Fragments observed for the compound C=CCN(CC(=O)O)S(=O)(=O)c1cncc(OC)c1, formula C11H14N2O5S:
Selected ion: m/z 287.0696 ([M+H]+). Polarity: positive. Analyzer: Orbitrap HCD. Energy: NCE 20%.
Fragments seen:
68.0494 (4), 70.0650 (3), 82.0650 (8), 109.0525 (2), 110.0600 (6), 114.0549 (50), 126.0548 (13), 174.0220 (28), 241.0641 (7), 245.0227 (3), 287.0697 (100)
